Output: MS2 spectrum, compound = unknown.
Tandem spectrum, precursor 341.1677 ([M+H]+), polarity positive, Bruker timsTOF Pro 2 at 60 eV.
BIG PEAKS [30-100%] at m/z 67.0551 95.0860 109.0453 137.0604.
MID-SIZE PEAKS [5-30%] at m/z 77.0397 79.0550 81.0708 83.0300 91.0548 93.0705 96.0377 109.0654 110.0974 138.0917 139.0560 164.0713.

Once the [M+H]+ adduct is accounted for, M = 341.1677 - 1.0073 = 340.1604 Da.
Of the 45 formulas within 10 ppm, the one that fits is C17H22F2N2O3 (+1.7 ppm, RDBE 7).
With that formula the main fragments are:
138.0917 C8H12NO+, loss of C9H11F2NO2
110.0974 C7H12N+, loss of C10H11F2NO3
109.0453 C7H6F+, loss of C10H17FN2O3
95.0860 C7H11+, loss of C10H12F2N2O3
81.0708 C6H9+, loss of C11H14F2N2O3
67.0551 C5H7+, loss of C12H16F2N2O3
Correct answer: COc1ccc(OC(F)F)c(CNC(=O)N2CCC3CCCC32)c1 with formula C17H22F2N2O3
